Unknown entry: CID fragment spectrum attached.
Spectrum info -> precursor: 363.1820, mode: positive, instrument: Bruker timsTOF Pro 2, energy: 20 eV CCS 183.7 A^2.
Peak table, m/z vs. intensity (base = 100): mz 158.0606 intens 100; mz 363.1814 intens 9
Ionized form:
[M+H]+
Theoretical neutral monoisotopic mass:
362.1743
Assign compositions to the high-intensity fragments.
158.0606 C10H8NO+
What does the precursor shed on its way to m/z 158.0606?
C11H15N3O
Neutral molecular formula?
C21H22N4O2
Moieties:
amide; benzene ring; pyridine; indole; piperidine
Write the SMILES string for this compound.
Cn1cc(C(=O)N2CCC(C(=O)Nc3ccccn3)CC2)c2ccccc21
